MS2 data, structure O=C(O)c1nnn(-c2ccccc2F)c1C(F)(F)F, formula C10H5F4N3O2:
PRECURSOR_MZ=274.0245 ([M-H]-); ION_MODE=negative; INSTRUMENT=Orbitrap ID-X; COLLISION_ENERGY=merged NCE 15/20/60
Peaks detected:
m/z = 50.0032 | intensity = 30
m/z = 74.0031 | intensity = 30
m/z = 87.9999 | intensity = 24
m/z = 90.9984 | intensity = 26
m/z = 111.0047 | intensity = 57
m/z = 131.0108 | intensity = 24
m/z = 142.0092 | intensity = 222
m/z = 162.0154 | intensity = 127
m/z = 182.0216 | intensity = 1000
m/z = 202.0279 | intensity = 89
m/z = 210.0277 | intensity = 384
m/z = 230.0335 | intensity = 28
